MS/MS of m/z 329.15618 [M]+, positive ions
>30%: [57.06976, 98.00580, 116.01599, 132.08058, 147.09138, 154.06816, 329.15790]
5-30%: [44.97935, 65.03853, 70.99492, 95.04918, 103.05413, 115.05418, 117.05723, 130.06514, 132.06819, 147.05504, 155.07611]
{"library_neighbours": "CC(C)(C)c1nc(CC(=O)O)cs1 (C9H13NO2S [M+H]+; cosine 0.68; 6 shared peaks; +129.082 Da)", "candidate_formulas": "C13H26F2NO4P (-0.1 ppm), C14H26ClF2NO3 (-0.6 ppm), C18H23N3OS (+1.7 ppm), C13H18F3N7 (-2.6 ppm), C17H25ClFNO2 (+2.9 ppm); 19 CHNOPSFCl formulas within 5 ppm", "formula": "C18H23N3OS", "diagnostic_ions": "57.06976 = butyl cation", "rdbe": "9", "groups": "lactam, aniline nitrogen, benzene ring, thiazole", "smiles": "CC(C)(C)c1nc(CNc2ccc3c(c2)CCCC(=O)N3)cs1", "instrument": "Orbitrap ID-X, MSn scans merged into one pseudo-MS2", "collision_energy": "stepped or merged NCE 20/40/45/60"}
